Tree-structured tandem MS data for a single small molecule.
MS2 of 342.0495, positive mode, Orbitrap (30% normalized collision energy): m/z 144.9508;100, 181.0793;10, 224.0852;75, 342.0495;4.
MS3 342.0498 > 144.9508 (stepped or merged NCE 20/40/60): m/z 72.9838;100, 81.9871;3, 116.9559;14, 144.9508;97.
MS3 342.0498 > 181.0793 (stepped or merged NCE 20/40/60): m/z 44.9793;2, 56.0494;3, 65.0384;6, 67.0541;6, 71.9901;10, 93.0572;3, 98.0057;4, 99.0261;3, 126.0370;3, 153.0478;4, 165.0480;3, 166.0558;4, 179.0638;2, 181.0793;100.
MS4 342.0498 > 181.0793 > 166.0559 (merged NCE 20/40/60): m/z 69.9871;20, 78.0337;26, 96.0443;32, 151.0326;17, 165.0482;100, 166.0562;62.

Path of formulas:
C14H17ClN3OS2+ -(C9H15N3S)-> C5H2ClOS+
C14H17ClN3OS2+ -(C5H4ClNOS)-> C9H13N2S+ -(CH3)-> C8H10N2S+
{"adduct": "[M+H]+", "formula": "C14H16ClN3OS2", "smiles": "CCc1nnc(C2CCN(C(=O)c3ccc(Cl)s3)CC2)s1"}
